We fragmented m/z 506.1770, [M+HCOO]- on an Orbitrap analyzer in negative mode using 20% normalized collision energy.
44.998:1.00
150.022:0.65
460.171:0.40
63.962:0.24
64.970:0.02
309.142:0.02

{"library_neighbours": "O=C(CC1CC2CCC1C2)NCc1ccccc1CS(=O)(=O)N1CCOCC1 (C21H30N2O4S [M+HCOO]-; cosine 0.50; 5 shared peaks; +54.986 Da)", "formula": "C23H28FN3O4S", "smiles": "O=C(NCc1ccccc1CS(=O)(=O)N1CCOCC1)N1CCCC1c1ccc(F)cc1"}
